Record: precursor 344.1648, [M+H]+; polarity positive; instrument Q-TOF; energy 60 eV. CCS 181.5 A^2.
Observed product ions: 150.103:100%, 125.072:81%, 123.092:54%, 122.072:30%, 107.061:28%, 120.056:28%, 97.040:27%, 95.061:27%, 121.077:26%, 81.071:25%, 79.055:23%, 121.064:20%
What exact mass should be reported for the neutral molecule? 343.1566. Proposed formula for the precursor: C15H26N3O4S+. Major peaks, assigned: 150.103 C8H12N3+; 125.072 C6H9N2O+; 123.092 C7H11N2+. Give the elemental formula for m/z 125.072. C6H9N2O+. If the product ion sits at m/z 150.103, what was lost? C7H14O4S. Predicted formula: C15H25N3O4S. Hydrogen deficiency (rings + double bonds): 5. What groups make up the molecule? sulfonamide; morpholine; pyrazole. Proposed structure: CCn1cc(C2CN(S(=O)(=O)CCC3CCCO3)CCO2)cn1.
